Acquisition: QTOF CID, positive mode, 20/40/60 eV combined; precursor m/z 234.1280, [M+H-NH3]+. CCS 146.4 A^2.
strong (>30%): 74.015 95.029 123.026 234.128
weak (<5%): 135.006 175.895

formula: C14H19FN2O
fragments: 95.029 C6H4F+, 74.015 C6H2+
smiles: CC1CCCN(C(=O)c2ccc(F)cc2)C1CN
name: 1-[1-(4-fluorobenzoyl)-3-methylpiperidin-2-yl]methanamine
